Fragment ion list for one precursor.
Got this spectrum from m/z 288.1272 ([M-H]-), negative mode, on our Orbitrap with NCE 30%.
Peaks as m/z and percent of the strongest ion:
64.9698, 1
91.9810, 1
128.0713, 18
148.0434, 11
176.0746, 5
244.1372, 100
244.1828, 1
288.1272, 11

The [M-H]- assignment implies a neutral mass of 288.1272 + 1.0073 = 289.1345 Da.
Accurate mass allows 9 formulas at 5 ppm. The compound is C13H23NO4S (-1.0 ppm, 3 rings plus double bonds).
Assigned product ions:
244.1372 C12H22NO2S-, loss of carbon dioxide (CO2)
176.0746 C7H14NO2S-, loss of C6H8O2
148.0434 C5H10NO2S-, loss of C8H12O2
128.0713 C6H10NO2-, loss of C7H12O2S
It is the C13H23NO4S compound drawn as CC1CN(S(=O)(=O)CC2CCCCC2)CC1C(=O)O.
